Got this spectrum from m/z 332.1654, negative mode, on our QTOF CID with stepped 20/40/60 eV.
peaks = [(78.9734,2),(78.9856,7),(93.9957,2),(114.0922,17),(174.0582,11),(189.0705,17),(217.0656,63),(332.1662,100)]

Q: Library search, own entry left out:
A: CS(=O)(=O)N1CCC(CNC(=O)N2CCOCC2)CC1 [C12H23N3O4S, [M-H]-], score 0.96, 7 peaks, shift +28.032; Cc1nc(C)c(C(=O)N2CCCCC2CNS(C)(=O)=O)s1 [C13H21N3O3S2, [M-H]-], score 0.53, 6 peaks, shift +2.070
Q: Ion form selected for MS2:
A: [M-H]-
Q: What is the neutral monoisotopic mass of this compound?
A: 333.1722
Q: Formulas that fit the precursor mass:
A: C14H27N3O4S (+1.3 ppm), C12H24FN7OS (-6.1 ppm), C16H25F2NO4 (-7.5 ppm), C10H23N9O2S (+9.4 ppm), C9H25F2N7O2S (-9.5 ppm); 31 CHNOPSFCl formulas within 10 ppm
Q: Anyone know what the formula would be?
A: C14H27N3O4S
Q: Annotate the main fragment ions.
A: 217.0656 C8H13N2O3S-, 189.0705 C7H13N2O2S-, 174.0582 C7H12NO2S-, 114.0922 C6H12NO-, 78.9856 CH3O2S-
Q: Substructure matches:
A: sulfonamide, urea, piperidine, morpholine
Q: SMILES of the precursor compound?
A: CCC1COCCN1C(=O)NCC1CCN(S(C)(=O)=O)CC1
